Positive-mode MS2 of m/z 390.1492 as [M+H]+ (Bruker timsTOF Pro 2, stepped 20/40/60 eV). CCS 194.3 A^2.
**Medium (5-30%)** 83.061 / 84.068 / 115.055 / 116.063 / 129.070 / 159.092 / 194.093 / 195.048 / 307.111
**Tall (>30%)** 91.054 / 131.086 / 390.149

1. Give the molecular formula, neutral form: C19H23N3O4S
2. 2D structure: Cc1cc(C(=O)N2CCN(S(=O)(=O)c3ccc4c(c3)CCCC4)CC2)no1
